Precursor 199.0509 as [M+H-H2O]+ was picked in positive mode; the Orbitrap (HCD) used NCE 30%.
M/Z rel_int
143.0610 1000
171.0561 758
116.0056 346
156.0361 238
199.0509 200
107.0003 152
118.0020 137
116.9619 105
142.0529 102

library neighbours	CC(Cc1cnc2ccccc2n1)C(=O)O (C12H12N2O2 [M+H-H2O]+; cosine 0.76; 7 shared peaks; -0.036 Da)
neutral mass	216.0535
candidate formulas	C5H14Cl2N4O (-1.3 ppm), C8H9FN2O4 (-2.1 ppm), C11H8N2O3 (+3.2 ppm), C9H10F2N2S (+4.2 ppm), C9H13O4P (-4.4 ppm); 7 CHNOPSFCl formulas within 5 ppm
formula	C11H8N2O3
neutral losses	CO (carbon monoxide) to 171.0561
smiles	O=C(O)c1ccc(-c2cccnc2)[nH]c1=O
